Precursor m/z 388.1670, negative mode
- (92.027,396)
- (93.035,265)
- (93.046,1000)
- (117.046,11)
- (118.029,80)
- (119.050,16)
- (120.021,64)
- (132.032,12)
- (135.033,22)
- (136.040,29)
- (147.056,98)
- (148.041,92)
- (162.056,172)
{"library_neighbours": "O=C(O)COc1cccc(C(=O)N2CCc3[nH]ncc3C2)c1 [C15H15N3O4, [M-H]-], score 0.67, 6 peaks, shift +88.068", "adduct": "[M-H]-", "candidate_formulas": "C23H23N3O3 (+0.9 ppm), C15H27N5O5S (+2.5 ppm), C12H23N9O6 (-7.3 ppm), C11H20F5N9O (+8.2 ppm); 92 CHNOPSFCl formulas within 10 ppm", "formula": "C23H23N3O3", "smiles": "CC(Oc1ccc(C(=O)NCCC(=O)Nc2cccnc2)cc1)c1ccccc1", "instrument": "Bruker timsTOF Pro 2", "collision_energy": "60 eV", "ccs": "202.9"}
